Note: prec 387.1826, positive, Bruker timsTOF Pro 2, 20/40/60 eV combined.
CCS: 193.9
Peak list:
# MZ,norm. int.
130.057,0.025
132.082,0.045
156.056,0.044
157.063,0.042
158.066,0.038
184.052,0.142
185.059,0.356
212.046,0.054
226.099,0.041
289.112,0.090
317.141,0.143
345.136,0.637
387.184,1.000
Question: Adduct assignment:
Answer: [M+H]+
Question: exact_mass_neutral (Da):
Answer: 386.1743
Question: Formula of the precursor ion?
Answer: C23H23N4O2+
Question: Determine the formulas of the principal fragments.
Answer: 345.136 C20H17N4O2+; 317.141 C19H17N4O+; 289.112 C17H13N4O+; 212.046 C11H6N3O2+; 184.052 C10H6N3O+
Question: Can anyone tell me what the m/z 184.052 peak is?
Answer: C10H6N3O+
Question: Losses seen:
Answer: C3H6 (propene) to 345.136
Question: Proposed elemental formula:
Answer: C23H22N4O2
Question: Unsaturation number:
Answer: 15
Question: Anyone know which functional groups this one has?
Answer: amide; benzene ring; pyridine; furan; pyrazole
Question: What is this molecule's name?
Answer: 1-[6-(furan-2-yl)-1-(propan-2-yl)-1H-pyrazolo[3,4-b]pyridine-4-carbonyl]-1,2,3,4-tetrahydroquinoline
Question: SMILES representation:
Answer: CC(C)n1ncc2c(C(=O)N3CCCc4ccccc43)cc(-c3ccco3)nc21
